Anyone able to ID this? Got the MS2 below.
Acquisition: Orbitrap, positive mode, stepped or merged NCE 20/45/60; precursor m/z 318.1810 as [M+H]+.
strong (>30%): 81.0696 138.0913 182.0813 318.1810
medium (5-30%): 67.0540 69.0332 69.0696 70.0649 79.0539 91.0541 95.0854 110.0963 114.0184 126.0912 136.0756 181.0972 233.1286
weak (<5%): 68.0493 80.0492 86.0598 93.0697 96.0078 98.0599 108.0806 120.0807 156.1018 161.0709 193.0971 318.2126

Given [M+H]+, one obtains M = 318.1810 - 1.0073 = 317.1737 Da.
There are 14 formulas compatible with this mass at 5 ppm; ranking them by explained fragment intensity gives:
C17H23N3O3 -0.7 ppm, 100%
C14H24FN3O4 -4.3 ppm, 94%
C10H23N9OS -2.8 ppm, 93%
In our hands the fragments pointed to C17H23N3O3: -0.7 ppm, RDBE 8.
Fragment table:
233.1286 C13H17N2O2+, loss of C4H7NO
138.0913 C8H12NO+, loss of C9H12N2O2
136.0756 C8H10NO+, loss of C9H14N2O2
95.0854 C7H11+, loss of C10H13N3O3
81.0696 C6H9+, loss of C11H15N3O3
Here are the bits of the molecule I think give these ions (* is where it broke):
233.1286 *C1CCN(C(=O)c2coc(C3CCCC3)n2)C1
138.0913 *c1coc(C2CCCC2)n1
136.0756 *c1coc(C2CCCC2)n1
So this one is 1'-(2-cyclopentyl-1,3-oxazole-4-carbonyl)-[1,3'-bipyrrolidin]-2-one, C17H23N3O3, with SMILES C1(N2CCCC2=O)CCN(C(=O)c2coc(C3CCCC3)n2)C1.
